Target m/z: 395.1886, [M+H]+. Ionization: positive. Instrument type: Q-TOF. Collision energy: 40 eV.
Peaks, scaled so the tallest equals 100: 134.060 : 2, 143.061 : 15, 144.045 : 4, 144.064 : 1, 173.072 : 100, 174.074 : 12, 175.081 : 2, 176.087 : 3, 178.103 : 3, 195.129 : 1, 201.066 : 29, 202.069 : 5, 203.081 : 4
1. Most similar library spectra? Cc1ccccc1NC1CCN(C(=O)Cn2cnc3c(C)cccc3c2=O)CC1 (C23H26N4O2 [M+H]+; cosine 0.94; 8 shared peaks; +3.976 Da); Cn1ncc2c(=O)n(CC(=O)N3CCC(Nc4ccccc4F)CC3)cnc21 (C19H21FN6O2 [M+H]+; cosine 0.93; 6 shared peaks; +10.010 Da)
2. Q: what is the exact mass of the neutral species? 394.1805
3. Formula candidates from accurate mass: C11H26ClF3N8O2 (-1.5 ppm), C22H23FN4O2 (+2.1 ppm), C12H30ClF2N6O2P (-2.8 ppm), C18H19FN10 (+8.9 ppm); 98 CHNOPSFCl formulas within 10 ppm
4. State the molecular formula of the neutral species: C22H23FN4O2
5. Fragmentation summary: 203.081 C11H11N2O2+; 201.066 C11H9N2O2+; 178.103 C11H13FN+; 176.087 C11H11FN+
6. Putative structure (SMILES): Cc1cccc2c(=O)n(CC(=O)NCC3CCN(c4ccc(F)cc4)C3)cnc12
7. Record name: N-{[1-(4-fluorophenyl)pyrrolidin-3-yl]methyl}-2-(8-methyl-4-oxo-3,4-dihydroquinazolin-3-yl)acetamide
